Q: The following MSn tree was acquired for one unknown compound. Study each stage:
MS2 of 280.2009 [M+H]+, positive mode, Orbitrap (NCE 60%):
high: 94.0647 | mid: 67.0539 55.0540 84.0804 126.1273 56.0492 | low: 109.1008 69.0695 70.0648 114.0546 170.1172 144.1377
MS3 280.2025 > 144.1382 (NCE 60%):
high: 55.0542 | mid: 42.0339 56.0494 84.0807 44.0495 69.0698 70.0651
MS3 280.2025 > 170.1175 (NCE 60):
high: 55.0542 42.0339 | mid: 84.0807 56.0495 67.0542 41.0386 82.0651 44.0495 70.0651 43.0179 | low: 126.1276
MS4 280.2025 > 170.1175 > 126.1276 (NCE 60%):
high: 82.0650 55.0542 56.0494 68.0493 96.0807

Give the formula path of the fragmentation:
C15H26N3O2+ -(C7H8N2O)-> C8H18NO+
C15H26N3O2+ -(C6H10N2)-> C9H16NO2+ -(CO2)-> C8H16N+
FORMULA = C15H25N3O2
SMILES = C1(CC)(CO)CCN(C(=O)NCc2cccn2C)CC1
